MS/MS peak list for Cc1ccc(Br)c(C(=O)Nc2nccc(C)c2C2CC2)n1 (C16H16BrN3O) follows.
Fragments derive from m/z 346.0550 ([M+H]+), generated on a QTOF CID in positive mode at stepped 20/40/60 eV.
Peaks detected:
[90.034:16] "C6H4N+"
[91.042:18] "C6H5N+"
[93.058:6] "C6H7N+"
[117.058:14] "C8H7N+"
[142.949:15]
[147.092:6] "C9H11N2+"
[169.960:100] "C6H5BrN+"
[171.976:31] "C6H7BrN+"
[175.087:15] "C10H11N2O+"
[187.971:5]
[197.955:13] "C7H5BrNO+"
[248.118:6] "C16H14N3+"
[250.097:4] "C15H12N3O+"
[266.129:46] "C16H16N3O+"
[328.045:5] "C16H15BrN3+"
[346.056:93] "C16H17BrN3O+"
